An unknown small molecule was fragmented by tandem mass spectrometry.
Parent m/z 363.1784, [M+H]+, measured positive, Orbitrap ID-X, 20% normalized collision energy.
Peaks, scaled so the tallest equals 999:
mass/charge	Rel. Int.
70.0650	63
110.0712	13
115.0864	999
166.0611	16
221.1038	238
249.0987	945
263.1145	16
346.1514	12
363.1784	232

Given [M+H]+, one obtains M = 363.1784 - 1.0073 = 362.1711 Da.
Accurate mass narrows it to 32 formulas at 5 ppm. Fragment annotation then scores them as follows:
C11H25F3N6O2S -0.2 ppm, 99%
C16H22N6O4 +2.4 ppm, 100%
C16H30N2O3S2 +3.7 ppm, 99%
Since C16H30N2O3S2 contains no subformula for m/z 166.0611, and C16H22N6O4 yields C7H8N3O2+, the latter is preferred.
C16H22N6O4 accounts for the largest share of fragment intensity and is selected (+2.4 ppm, RDBE 9).
Fragments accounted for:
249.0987 C11H13N4O3+, loss of C5H10N2O
221.1038 C10H13N4O2+, loss of C6H10N2O2
115.0864 C5H11N2O+, loss of C11H12N4O3
70.0650 C4H8N+, loss of C12H15N5O4; pyrrolinium (proline/pyrrolidine immonium)
Name: protirelin; Formula: C16H22N6O4; SMILES: N(C(=O)C1CCC(=O)N1)C(Cc1cnc[nH]1)C(=O)N1CCCC1C(N)=O
Name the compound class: Amino acids, peptides, and analogues
Family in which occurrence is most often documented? Hominidae
